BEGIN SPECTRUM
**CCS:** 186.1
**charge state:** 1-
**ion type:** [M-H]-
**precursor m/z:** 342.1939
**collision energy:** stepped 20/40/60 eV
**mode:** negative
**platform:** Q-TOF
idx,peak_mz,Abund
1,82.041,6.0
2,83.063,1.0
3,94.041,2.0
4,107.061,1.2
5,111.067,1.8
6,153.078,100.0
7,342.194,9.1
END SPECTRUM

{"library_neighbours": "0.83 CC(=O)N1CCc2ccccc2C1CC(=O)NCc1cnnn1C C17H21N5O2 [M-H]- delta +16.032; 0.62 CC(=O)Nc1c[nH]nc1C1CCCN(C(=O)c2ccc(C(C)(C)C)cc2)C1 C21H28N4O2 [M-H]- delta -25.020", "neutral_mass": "343.2008", "formula": "C18H25N5O2", "fragments": "153.078 C6H9N4O-; 82.041 C3H4N3-", "rdbe": "9", "smiles": "Cn1nncc1CNC(=O)CC1(O)CCCN(Cc2ccccc2)C1"}
